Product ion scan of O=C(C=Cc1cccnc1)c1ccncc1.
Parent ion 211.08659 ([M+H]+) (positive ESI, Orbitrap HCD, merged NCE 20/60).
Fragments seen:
(78.03372,34) = C5H4N+
(79.04152,148) = C5H5N+
(80.04933,341) = C5H6N+
(96.04428,20)
(104.04938,147) = C7H6N+
(105.05721,52) = C7H7N+
(117.05727,21)
(132.04442,68) = C8H6NO+
(154.06510,29)
(156.08080,46)
(166.06524,34)
(167.07311,23)
(168.06839,41)
(181.07625,58) = C12H9N2+
(182.08405,37) = C12H10N2+
(183.09186,90) = C12H11N2+
(192.06836,22) = C13H8N2+
(211.08668,999) = C13H11N2O+
